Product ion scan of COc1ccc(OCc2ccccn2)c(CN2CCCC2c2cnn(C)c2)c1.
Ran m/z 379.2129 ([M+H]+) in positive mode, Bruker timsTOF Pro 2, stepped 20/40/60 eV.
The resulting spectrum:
+++ [over 30%]: 196.076 197.084 228.103 379.213
++ [5 to 30%]: 92.050 168.081 184.076 185.084 200.108 211.099 212.071 213.079
